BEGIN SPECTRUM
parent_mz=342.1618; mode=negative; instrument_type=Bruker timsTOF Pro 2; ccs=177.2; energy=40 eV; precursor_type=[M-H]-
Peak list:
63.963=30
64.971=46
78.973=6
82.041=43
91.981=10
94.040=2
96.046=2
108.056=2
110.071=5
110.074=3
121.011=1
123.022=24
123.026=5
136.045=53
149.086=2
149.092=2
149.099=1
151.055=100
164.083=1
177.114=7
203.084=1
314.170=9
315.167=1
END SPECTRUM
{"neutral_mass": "343.1678", "precursor_ion": "C14H24N5O3S-", "fragments": "177.114 C9H13N4-, 151.055 C4H11N2O2S-, 136.045 C4H10NO2S-, 123.022 C2H7N2O2S-, 91.981 CH2NO2S-, 82.041 C3H4N3-, 64.971 HO2S-, 63.963 O2S-", "formula": "C14H25N5O3S", "rdbe": "5", "groups": "lactam, sulfonamide, pyrazole", "smiles": "CCN(CC)S(=O)(=O)NC1CCCN(c2ccnn2CC)C1=O"}
